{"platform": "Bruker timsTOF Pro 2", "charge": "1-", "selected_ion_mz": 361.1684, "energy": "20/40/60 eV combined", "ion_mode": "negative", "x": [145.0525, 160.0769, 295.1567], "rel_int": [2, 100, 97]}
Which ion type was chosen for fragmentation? [M+HCOO]-
Composition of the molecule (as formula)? C17H21FN4O
Candidate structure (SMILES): Cc1ccc(NCCNC(=O)C(C)(C)c2ccccc2F)nn1
